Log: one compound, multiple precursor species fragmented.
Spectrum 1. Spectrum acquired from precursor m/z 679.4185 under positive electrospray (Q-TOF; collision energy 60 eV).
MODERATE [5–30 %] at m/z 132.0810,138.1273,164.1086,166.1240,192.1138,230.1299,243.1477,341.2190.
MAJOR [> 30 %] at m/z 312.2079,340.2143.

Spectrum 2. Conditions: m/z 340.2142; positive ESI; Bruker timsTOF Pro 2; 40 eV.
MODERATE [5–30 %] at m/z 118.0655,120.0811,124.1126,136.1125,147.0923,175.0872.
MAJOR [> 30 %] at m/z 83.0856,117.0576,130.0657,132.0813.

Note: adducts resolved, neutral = 339.2056 from 679.4185 as [2M+H]+; 339.2069 from 340.2142 as [M+H]+.
FORMULA	C19H25N5O
FRAGMENTS	from the [M+H]+ precursor, 175.0872 C10H11N2O+, 132.0813 C9H10N+, 130.0657 C9H8N+, 117.0576 C8H7N+, 83.0856 C6H11+
SMILES	Cc1c(C(=O)N2CCCC2c2cccnc2)nnn1CC1CCCC1
